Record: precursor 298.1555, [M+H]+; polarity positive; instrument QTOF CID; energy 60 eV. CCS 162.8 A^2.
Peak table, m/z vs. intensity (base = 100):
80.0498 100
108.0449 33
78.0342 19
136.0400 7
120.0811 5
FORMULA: C17H19N3O2
SMILES: O=C(Cn1ccccc1=O)N1CCN(c2ccccc2)CC1
